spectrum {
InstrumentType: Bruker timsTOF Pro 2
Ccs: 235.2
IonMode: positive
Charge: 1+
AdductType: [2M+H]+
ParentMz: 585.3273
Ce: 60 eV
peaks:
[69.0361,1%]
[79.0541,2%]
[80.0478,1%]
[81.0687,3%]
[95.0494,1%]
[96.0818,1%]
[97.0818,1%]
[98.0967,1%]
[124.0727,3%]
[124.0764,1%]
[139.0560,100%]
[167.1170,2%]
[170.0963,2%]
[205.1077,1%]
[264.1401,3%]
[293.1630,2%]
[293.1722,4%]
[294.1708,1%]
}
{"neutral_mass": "292.1587", "formula": "C16H21FN2O2", "name": "rac-(1R,5R,6R)-N-[(3-fluoro-4-methoxyphenyl)methyl]-N-methyl-3-azabicyclo[3.2.0]heptane-6-carboxamide", "smiles": "COc1ccc(CN(C)C(=O)C2CC3CNCC32)cc1F"}
